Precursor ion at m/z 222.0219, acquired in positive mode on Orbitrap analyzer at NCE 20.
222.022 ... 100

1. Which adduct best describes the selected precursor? [M+H]+
2. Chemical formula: C10H7NO3S
